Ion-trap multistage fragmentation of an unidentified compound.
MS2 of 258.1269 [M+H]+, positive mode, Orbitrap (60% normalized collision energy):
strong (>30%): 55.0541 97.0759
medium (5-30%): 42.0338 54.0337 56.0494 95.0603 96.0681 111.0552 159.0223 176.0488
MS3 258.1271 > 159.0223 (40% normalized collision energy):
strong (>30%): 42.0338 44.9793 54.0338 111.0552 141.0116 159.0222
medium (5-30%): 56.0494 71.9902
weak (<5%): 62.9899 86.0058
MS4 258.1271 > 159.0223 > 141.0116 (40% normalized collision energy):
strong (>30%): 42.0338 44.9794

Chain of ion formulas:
C11H20N3O2S+ -(C6H13N)-> C5H7N2O2S+ -(H2O)-> C5H5N2OS+
{"formula": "C11H19N3O2S", "smiles": "Cc1n[nH]c(C)c1S(=O)(=O)NCC1CCCC1"}
